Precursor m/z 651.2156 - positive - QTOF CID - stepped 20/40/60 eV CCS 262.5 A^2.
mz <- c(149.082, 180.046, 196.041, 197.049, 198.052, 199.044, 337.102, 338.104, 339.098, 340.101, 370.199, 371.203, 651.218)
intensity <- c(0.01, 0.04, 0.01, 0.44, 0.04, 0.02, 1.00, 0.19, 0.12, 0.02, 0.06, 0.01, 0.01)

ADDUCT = [2M+Na]+
FORMULA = C14H22N2O2S2
SMILES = C1CCC(NC(=O)CS(=O)Cc2csc(C(C)C)n2)C1
NAME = N-cyclopentyl-2-{[2-(propan-2-yl)-1,3-thiazol-4-yl]methanesulfinyl}acetamide
